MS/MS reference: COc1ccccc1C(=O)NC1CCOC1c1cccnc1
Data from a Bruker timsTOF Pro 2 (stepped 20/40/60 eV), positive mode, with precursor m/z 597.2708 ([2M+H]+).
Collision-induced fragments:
135.046 (23, C8H7O2+), 148.077 (11, C9H10NO+), 299.140 (100, C17H19N2O3+)
CCS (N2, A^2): 236.3
